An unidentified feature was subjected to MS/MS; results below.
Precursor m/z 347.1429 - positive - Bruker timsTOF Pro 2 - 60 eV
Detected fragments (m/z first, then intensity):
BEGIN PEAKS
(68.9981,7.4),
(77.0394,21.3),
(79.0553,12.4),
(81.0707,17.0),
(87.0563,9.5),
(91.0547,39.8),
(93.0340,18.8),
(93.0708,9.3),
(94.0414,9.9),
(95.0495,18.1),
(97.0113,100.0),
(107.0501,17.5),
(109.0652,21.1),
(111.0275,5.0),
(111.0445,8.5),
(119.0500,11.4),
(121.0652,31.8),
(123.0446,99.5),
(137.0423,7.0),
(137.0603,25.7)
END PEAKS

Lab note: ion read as [M+H]+, so M = 347.1429 - 1.0073 = 346.1356 Da.
How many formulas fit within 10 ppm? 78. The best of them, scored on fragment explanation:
C18H22N2O3S +1.5 ppm, 100%
C13H17F3N6O2 -2.6 ppm, 100%
C15H20F2N2O5 +4.6 ppm, 100%
C18H22N2O3S and C13H17F3N6O2 explain the fragments about equally well. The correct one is C18H22N2O3S (+1.5 ppm, RDBE 9).
So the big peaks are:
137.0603 C8H9O2+, loss of C10H14N2OS
123.0446 C7H7O2+, loss of C11H16N2OS
121.0652 C8H9O+, loss of C10H14N2O2S
97.0113 C5H5S+, loss of C13H18N2O3
91.0547 C7H7+, loss of C11H16N2O3S; benzyl/tropylium
Assign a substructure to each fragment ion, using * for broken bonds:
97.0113 *Cc1cccs1
So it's CC(CNC(=O)N1CCOc2cc(O)ccc2C1)Cc1cccs1, which fits C18H22N2O3S.
